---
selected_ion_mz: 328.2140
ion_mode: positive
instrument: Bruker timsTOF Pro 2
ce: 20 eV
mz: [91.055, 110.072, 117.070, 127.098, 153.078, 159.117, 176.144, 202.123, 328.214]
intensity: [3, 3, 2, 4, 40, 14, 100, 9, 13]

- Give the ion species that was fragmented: [M+H]+
- Which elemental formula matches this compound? C18H25N5O
- Name: N-[(1-ethyl-1H-1,2,4-triazol-5-yl)methyl]-4,4-dimethyl-2-phenylpyrrolidine-1-carboxamide
- Structural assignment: CCn1ncnc1CNC(=O)N1CC(C)(C)CC1c1ccccc1
